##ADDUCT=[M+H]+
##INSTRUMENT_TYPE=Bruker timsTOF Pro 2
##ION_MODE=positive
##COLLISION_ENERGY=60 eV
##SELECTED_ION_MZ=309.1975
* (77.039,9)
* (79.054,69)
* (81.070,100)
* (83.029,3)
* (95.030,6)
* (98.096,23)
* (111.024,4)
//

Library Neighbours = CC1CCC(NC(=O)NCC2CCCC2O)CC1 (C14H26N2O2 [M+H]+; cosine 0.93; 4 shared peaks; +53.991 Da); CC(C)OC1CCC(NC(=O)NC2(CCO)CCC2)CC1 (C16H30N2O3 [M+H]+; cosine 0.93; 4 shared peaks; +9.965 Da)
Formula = C17H25FN2O2
Fragments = 98.096 C6H12N+, 95.030 C6H4F+, 81.070 C6H9+, 79.054 C6H7+, 77.039 C6H5+
Diagnostic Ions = 77.039 = phenyl
Name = N-(4-{[1-(4-fluorophenoxy)propan-2-yl]amino}cyclohexyl)acetamide
Smiles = CC(=O)NC1CCC(NC(C)COc2ccc(F)cc2)CC1
